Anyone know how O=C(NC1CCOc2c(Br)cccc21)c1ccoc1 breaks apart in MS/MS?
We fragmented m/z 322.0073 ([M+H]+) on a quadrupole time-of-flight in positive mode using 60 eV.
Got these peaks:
77.039[3%] [C6H5+]  78.046[9%] [C6H6+]  95.012[4%] [C5H3O2+]  103.054[8%] [C8H7+]  104.063[7%] [C8H8+]  131.049[100%] [C9H7O+]  132.057[48%] [C9H8O+]
CCS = 162.4
